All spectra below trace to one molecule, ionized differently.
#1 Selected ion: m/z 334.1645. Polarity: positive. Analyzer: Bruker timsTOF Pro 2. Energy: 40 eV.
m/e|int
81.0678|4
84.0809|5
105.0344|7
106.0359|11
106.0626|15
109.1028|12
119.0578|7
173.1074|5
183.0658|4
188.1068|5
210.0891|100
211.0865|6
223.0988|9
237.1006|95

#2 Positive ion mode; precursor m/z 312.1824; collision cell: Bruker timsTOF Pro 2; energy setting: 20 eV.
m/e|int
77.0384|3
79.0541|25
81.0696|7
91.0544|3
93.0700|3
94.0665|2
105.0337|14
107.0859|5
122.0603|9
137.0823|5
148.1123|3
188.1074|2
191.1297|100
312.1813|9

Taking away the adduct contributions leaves 311.1753 from 334.1645 as [M+Na]+; 311.1751 from 312.1824 as [M+H]+.
{"formula": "C17H21N5O", "fragments": "from the [M+H]+ precursor, 191.1297 C10H15N4+; 137.0823 C6H9N4+; 122.0603 C7H8NO+; 105.0337 C7H5O+; 79.0541 C6H7+", "smiles": "O=C(NC1(c2nnn(CC3CC3)n2)CCCC1)c1ccccc1"}
